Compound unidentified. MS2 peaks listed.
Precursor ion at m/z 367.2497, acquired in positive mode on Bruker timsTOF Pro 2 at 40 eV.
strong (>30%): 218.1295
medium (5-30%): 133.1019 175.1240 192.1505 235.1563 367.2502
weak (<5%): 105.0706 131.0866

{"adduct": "[M+H]+", "formula": "C22H30N4O", "smiles": "Cc1cccc(C(C)NC(=O)NCC2CCN(c3ccncc3)CC2)c1C"}
